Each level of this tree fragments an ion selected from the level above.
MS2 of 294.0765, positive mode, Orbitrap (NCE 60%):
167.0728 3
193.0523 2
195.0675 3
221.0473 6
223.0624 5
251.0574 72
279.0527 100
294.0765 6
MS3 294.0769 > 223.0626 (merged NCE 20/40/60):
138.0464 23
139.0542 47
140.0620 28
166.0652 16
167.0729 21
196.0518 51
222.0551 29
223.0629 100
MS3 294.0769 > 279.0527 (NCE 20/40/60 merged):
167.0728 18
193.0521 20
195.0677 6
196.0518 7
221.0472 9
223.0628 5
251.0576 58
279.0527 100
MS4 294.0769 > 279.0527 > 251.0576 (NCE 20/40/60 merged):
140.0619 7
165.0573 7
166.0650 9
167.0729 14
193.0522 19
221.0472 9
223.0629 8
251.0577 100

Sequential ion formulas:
C17H12NO4+ -(C3H3O2)-> C14H9NO2+
C17H12NO4+ -(CH3)-> C16H9NO4+ -(CO)-> C15H9NO3+
- How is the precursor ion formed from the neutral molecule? [M+H]+
- Elemental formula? C17H11NO4
- Which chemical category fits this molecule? Alkaloids and derivatives > Aristolactams
- Output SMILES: COc1cccc2c1cc1c3c(cc4c(c32)OCO4)C(=O)N1
- Compound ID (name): Aristololactam
- In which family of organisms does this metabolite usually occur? Aristolochiaceae
